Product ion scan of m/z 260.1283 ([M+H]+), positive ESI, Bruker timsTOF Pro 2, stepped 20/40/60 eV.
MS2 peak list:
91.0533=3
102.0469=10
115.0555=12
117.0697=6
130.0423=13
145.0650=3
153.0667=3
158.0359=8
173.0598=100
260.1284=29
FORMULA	C15H17NO3
SMILES	CCc1oc2ccccc2c1C(=O)NC1CCOC1
NAME	2-ethyl-N-(oxolan-3-yl)-1-benzofuran-3-carboxamide
